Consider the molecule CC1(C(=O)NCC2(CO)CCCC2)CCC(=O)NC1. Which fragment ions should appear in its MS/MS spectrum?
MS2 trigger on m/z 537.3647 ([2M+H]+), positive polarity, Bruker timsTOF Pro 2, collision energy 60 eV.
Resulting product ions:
strong (>30%): 95.086 112.076 128.071 157.098 222.149
medium (5-30%): 112.113 140.071 240.160 251.176 269.187
weak (<5%): 84.081 100.077 130.123 169.098
Ion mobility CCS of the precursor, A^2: 230.9
